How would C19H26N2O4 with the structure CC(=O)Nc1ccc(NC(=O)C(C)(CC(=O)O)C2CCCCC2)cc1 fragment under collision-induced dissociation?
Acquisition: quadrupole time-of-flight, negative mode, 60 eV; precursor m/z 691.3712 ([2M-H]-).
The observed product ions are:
DOMINANT [30-100%]: 149.072 195.104
INTERMEDIATE [5-30%]: 301.194 345.183 177.092
MINOR [0-5%]: 151.113 112.020
